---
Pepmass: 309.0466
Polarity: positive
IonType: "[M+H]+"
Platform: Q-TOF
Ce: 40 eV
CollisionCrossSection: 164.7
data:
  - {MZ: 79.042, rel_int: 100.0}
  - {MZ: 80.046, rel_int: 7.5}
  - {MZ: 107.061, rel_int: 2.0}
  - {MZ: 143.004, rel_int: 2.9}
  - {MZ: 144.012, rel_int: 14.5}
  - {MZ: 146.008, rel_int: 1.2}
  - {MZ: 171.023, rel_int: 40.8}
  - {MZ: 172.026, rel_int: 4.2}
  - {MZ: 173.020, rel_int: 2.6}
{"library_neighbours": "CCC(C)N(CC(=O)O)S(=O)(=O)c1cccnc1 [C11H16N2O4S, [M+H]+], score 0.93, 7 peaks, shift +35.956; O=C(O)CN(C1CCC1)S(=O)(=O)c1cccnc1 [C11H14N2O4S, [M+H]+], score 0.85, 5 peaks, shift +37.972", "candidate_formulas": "C9H16ClF3N2S2 (-0.7 ppm), C14H13ClN2O2S (+2.3 ppm), C15H14ClO3P (+7.8 ppm), C10H9N6O4P (-9.6 ppm); 88 CHNOPSFCl formulas within 10 ppm", "formula": "C14H13ClN2O2S", "smiles": "O=S(=O)(c1cccnc1)N1CCC1c1ccc(Cl)cc1"}
